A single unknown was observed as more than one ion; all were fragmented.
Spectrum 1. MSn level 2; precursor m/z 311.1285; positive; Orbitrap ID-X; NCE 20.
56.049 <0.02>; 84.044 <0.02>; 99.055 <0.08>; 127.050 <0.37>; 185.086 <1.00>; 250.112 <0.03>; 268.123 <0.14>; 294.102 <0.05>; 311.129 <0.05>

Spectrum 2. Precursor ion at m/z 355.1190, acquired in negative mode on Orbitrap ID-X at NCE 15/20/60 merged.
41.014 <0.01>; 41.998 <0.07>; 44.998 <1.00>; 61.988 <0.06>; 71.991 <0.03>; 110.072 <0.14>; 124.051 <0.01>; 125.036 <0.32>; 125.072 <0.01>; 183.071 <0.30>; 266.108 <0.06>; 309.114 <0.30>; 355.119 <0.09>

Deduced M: 310.1212 from 311.1285 as [M+H]+; 310.1208 from 355.1190 as [M+HCOO]-.
formula: C12H18N6O2S
fragments: from the [M+H]+ precursor, 294.102 C12H16N5O2S+; 268.123 C11H18N5OS+; 185.086 C7H13N4S+; 127.050 C5H7N2O2+; 99.055 C4H7N2O+
smiles: Cc1nsc(N2CCN(C(=O)C3(NC(N)=O)CC3)CC2)n1
